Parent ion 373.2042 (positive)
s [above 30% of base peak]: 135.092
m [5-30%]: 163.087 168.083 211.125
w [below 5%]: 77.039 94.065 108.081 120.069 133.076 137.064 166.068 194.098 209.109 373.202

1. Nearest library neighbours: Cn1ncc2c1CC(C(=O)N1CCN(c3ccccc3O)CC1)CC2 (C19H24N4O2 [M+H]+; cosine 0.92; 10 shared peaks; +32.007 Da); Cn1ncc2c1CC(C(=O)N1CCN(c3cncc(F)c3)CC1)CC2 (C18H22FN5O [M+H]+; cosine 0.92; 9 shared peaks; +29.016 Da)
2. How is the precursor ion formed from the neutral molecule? [M+H]+
3. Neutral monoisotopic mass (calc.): 372.1962
4. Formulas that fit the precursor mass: C19H32O5S (-0.3 ppm), C20H25FN4O2 (+2.1 ppm), C12H24N10O4 (-3.4 ppm), C16H34Cl2N2O3 (+6.1 ppm), C13H30FN4O5P (+8.4 ppm); 63 CHNOPSFCl formulas within 10 ppm
5. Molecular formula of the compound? C20H25FN4O2
6. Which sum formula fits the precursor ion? C20H26FN4O2+
7. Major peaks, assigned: 211.125 C11H16FN2O+; 209.109 C11H14FN2O+; 168.083 C9H11FNO+; 133.076 C8H9N2+; 94.065 C6H8N+
8. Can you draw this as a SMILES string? c1(OC)cc(N2CCN(C(=O)C3CCc4cnn(C)c4C3)CC2)ccc1F
9. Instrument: Bruker timsTOF Pro 2
10. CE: 40 eV
11. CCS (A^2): 197.3
